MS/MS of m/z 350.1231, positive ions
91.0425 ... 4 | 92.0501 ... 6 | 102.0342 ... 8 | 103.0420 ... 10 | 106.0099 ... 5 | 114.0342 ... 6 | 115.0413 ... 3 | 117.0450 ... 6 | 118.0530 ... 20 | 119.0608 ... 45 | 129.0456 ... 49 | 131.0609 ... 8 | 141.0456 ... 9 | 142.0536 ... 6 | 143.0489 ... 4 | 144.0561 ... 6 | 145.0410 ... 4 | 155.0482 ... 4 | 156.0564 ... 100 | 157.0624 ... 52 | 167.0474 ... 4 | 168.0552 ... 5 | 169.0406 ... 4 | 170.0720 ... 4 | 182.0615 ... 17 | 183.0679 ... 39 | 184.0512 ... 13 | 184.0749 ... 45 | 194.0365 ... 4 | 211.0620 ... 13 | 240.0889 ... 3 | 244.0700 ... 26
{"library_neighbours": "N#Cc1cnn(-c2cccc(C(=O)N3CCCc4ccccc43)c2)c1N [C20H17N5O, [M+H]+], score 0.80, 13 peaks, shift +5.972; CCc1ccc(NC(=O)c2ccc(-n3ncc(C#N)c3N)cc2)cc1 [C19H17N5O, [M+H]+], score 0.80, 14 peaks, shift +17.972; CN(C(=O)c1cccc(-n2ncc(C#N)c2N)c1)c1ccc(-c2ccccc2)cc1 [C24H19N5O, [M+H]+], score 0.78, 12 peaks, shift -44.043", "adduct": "[M+H]+", "neutral_mass": "349.1150", "candidate_formulas": "C16H14F3N5O (+2.2 ppm), C10H24FN3O5S2 (+4.8 ppm), C12H25F2NO4S2 (-10.0 ppm); 78 CHNOPSFCl formulas within 10 ppm", "formula": "C16H14F3N5O", "fragments": "211.0620 C11H7N4O+; 194.0365 C11H4N3O+; 184.0512 C10H6N3O+; 169.0406 C10H5N2O+; 168.0552 C10H6N3+; 155.0482 C11H7O+; 143.0489 C10H7O+; 106.0099 C3H2F2NO+", "smiles": "C=CCN(CC(F)(F)F)C(=O)c1ccc(-n2ncc(C#N)c2N)cc1", "instrument": "Bruker timsTOF Pro 2", "collision_energy": "60 eV", "ccs": "188.6"}
